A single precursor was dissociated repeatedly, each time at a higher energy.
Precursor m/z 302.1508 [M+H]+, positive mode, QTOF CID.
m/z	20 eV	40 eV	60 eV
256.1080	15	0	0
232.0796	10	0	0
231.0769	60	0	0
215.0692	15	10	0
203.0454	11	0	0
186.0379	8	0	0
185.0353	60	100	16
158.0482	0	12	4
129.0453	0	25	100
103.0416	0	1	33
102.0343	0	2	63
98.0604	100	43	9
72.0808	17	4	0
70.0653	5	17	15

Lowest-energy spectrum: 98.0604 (C5H8NO+) on top. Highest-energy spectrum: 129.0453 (C8H5N2+) on top.
formula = C16H19N3O3
smiles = C=CCN(C)C(=O)Nc1c(C(=O)OCC)[nH]c2ccccc12
